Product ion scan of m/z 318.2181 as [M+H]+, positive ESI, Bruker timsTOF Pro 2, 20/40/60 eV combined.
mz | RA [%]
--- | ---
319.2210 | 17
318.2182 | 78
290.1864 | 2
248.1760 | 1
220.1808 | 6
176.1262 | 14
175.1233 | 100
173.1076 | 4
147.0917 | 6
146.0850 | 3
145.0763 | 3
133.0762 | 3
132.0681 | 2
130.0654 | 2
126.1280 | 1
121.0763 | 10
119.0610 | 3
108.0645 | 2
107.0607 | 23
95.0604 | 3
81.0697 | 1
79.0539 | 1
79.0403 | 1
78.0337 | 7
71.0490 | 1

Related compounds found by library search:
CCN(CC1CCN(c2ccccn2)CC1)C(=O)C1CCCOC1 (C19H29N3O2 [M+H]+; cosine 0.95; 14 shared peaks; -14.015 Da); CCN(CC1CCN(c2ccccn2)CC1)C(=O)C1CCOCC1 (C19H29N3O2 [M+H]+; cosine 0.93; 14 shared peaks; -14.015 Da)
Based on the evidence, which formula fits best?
C18H27N3O2
Assigned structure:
CCN(CC1CCN(c2ccccn2)CC1)C(=O)C1(O)CCC1
